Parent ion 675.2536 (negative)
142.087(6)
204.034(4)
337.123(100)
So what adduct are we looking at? [2M-H]-. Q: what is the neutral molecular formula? C16H22N2O4S. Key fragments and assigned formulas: 204.034 C7H10NO4S-; 142.087 C7H12NO2-. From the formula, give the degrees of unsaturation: 7. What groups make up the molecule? carboxylic acid, sulfonamide, benzene ring, pyrrolidine. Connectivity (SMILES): O=C(O)CCC1CCN(S(=O)(=O)N2CCc3ccccc3C2)C1. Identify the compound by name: 3-[1-(1,2,3,4-tetrahydroisoquinoline-2-sulfonyl)pyrrolidin-3-yl]propanoic acid. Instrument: Bruker timsTOF Pro 2. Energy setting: 40 eV. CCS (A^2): 240.2.
